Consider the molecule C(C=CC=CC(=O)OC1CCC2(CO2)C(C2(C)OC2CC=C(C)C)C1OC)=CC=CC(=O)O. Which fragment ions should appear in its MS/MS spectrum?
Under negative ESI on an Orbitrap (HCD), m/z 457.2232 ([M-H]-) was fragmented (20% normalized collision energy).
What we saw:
over 30%: m/z 131.0494 [C9H7O-]
5 to 30%: m/z 175.0392 [C10H7O3-], 123.0808 [C8H11O-], 149.0599 [C9H9O2-], 457.2221 [C26H33O7-], 97.0652 [C6H9O-]
up to 5%: m/z 145.0653 [C10H9O-], 219.1380 [C14H19O2-], 413.2318 [C25H33O5-], 147.0443 [C9H7O2-], 133.0652 [C9H9O-], 123.0443 [C7H7O2-], 103.0545 [C8H7-], 71.0134 [C3H3O2-]
